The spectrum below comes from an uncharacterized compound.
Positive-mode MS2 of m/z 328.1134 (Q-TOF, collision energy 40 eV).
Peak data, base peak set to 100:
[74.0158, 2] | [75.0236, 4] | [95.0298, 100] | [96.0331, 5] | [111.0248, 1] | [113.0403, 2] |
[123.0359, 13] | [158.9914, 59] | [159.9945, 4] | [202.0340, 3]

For [M+H]+ the neutral molecule weighs 328.1134 - 1.0073 = 327.1061.
Taking C14H18FN3O3S from the 58 candidates at 10 ppm (+2.5 ppm error, RDBE 7).
Consistent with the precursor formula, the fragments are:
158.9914 C6H4FO2S+, loss of C8H15N3O
95.0298 C6H4F+, loss of C8H15N3O3S
Substructure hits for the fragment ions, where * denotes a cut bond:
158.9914 *S(=O)(=O)c1ccc(F)cc1
95.0298 *c1ccc(F)cc1
These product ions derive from CN(Cc1noc(C(C)(C)C)n1)S(=O)(=O)c1ccc(F)cc1, molecular formula C14H18FN3O3S.
